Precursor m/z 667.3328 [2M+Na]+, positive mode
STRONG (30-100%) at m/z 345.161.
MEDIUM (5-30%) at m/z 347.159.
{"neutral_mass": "322.1715", "formula": "C17H26N2O2S", "precursor_ion": "C34H52N4NaO4S2+", "fragments": "345.161 C17H26N2NaO2S+", "instrument": "Bruker timsTOF Pro 2", "collision_energy": "40 eV", "ccs": "276.4"}
